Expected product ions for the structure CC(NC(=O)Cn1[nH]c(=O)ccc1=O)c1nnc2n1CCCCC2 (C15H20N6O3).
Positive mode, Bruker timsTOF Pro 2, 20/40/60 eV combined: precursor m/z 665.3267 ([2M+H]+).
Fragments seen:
mz: 138.1036 I: 2
mz: 145.0979 I: 3
mz: 150.1034 I: 2
mz: 164.1193 I: 4
mz: 181.1450 I: 8
mz: 193.1087 I: 8
mz: 221.1406 I: 36
mz: 333.1681 I: 100
CCS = 239.7
